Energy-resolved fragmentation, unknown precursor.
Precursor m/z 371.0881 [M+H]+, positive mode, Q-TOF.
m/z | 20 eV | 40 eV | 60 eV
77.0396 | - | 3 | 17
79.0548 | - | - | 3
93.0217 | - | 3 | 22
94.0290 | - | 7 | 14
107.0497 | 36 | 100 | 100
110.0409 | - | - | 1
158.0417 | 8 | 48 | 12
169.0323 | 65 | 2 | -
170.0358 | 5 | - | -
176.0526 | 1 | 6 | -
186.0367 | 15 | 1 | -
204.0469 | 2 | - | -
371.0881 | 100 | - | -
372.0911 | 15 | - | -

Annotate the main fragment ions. 169.0323 C8H9O2S+; 158.0417 C7H6F2NO+; 94.0290 C5H4NO+. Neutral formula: C16H16F2N2O4S. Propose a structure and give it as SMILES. CS(=O)(=O)c1ccc(CNC(=O)c2cccc(OCC(F)F)n2)cc1.
